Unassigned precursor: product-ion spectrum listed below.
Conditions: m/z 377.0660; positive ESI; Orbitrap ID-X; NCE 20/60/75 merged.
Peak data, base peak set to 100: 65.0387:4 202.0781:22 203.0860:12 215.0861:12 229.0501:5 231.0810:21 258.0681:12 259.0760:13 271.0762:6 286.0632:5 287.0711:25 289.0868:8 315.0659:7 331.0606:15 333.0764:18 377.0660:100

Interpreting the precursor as [M+H]+ gives M = 377.0660 - 1.0073, i.e. 376.0587 Da.
Got 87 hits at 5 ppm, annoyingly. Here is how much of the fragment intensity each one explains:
C12H14FN4O7P +0.8 ppm, 100%
C21H12O7 +1.1 ppm, 100%
C10H16F3N4O4PS +1.4 ppm, 100%
Coverage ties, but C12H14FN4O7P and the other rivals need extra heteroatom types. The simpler C21H12O7 is right (+1.1 ppm; RDBE 16).
MS2 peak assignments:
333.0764 C20H13O5+, loss of carbon dioxide (CO2)
331.0606 C20H11O5+, loss of formic acid (or H2O + CO) (CH2O2)
315.0659 C20H11O4+, loss of CH2O3
289.0868 C19H13O3+, loss of C2O4
287.0711 C19H11O3+, loss of C2H2O4
259.0760 C18H11O2+, loss of C3H2O5
258.0681 C18H10O2+, loss of C3H3O5
These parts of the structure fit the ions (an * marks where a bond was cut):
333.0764 *c1ccc2c(c1)C(=O)OC21c2ccc(O)cc2Oc2cc(O)ccc21
331.0606 *c1ccc2c(c1)C(=O)OC21c2ccc(O)cc2Oc2cc(O)ccc21
The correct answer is 5-Carboxyfluorescein, C21H12O7, SMILES O=C(O)c1ccc2c(c1)C(=O)OC21c2ccc(O)cc2Oc2cc(O)ccc21.
Other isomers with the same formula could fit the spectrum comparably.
